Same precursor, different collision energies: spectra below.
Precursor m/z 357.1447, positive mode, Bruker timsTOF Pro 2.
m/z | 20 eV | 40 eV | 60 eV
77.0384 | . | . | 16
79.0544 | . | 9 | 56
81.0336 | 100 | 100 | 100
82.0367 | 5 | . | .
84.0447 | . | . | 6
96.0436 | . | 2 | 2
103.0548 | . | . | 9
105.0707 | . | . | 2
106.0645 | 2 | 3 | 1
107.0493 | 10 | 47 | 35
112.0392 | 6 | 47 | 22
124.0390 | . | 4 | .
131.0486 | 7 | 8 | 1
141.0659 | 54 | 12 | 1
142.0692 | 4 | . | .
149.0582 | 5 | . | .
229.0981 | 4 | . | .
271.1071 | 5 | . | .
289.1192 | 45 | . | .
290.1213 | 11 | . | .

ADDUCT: [M+H]+
FORMULA: C19H20N2O5
NAME: 3-({1-[(furan-2-yl)methyl]-5-oxopyrrolidin-3-yl}formamido)-3-phenylpropanoic acid
SMILES: O=C(O)CC(NC(=O)C1CC(=O)N(Cc2ccco2)C1)c1ccccc1
